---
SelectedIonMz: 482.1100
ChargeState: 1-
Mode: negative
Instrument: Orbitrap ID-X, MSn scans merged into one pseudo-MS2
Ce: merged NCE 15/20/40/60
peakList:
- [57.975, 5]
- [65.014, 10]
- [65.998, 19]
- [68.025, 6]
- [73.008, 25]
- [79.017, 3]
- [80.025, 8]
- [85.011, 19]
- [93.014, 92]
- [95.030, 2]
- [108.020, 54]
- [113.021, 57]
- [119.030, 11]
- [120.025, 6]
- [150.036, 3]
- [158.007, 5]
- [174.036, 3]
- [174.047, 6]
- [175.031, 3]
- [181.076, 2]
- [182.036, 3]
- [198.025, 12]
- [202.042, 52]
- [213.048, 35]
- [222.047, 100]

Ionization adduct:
[M+HCOO]-
Candidate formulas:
C22H17F2N5OS (-0.9 ppm), C19H24ClN5OS2 (+1.6 ppm), C16H17ClFN9O3 (-2.0 ppm), C11H19F4N7O5S (+3.1 ppm), C15H23N3O10S (+3.2 ppm); 121 CHNOPSFCl formulas within 5 ppm
Formula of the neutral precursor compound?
C22H17F2N5OS
Which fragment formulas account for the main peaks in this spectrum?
113.021 C6H3F2-; 108.020 C4H2N3O-; 93.014 C6H2F-
Which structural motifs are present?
alcohol, nitrile, benzene ring, thiazole, aryl fluoride
Top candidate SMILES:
CC(c1nc(-c2ccc(C#N)cc2)cs1)C(O)(Cn1cncn1)c1cc(F)ccc1F
Known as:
Isavuconazole
